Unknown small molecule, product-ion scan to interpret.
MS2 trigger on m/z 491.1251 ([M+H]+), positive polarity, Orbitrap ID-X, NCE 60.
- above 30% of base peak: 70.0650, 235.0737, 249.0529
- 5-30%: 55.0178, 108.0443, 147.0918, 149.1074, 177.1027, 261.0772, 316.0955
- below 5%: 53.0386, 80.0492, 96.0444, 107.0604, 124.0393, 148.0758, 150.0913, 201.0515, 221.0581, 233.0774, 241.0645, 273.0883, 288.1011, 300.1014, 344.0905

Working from [M+H]+: M = 491.1251 - 1.0073 = 490.1178 Da.
Q: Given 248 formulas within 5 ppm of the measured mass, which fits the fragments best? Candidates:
C13H17F6N10O2P +0.1 ppm, 100%
C21H16FN10O2P -0.2 ppm, 100%
C22H15F5N6O2 +0.3 ppm, 100%
C22H16ClFN10O -0.6 ppm, 100%
C24H21F3N2O4S +0.8 ppm, 100%
The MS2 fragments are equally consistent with C24H21F3N2O4S and with C22H15F5N6O2; C24H21F3N2O4S is the formula (+0.8 ppm, RDBE 14).
Fragment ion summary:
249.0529 C14H8F3O+, loss of C10H14N2O3S
235.0737 C14H10F3+, loss of C10H12N2O4S
201.0515 C13H7F2+, loss of C11H15FN2O4S
108.0443 C6H6NO+, loss of C18H16F3NO3S
80.0492 C5H6N+, loss of C19H16F3NO4S
70.0650 C4H8N+, loss of C20H14F3NO4S; pyrrolinium (proline/pyrrolidine immonium)
Answer: TBOPP; C24H21F3N2O4S; O=C(Cn1cc(S(=O)(=O)N2CCCC2)ccc1=O)c1ccc(-c2cccc(C(F)(F)F)c2)cc1
